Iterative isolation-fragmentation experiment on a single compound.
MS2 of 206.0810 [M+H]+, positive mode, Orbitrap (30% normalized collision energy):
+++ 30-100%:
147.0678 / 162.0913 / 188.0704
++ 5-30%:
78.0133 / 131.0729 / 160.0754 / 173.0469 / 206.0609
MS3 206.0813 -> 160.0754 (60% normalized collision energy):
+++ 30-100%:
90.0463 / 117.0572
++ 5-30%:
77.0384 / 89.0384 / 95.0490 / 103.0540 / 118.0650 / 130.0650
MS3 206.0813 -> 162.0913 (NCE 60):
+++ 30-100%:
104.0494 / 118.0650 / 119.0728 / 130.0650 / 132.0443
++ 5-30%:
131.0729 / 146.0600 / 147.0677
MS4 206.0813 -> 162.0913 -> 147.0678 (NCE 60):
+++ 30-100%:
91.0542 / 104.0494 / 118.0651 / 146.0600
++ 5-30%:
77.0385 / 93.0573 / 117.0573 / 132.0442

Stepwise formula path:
C11H12NO3+ -(CH2O2)-> C10H10NO+
C11H12NO3+ -(CO2)-> C10H12NO+ -(CH3)-> C9H9NO+
- Provide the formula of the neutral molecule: C11H11NO3
- Putative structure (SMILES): COc1ccc2[nH]c(C)c(C(=O)O)c2c1
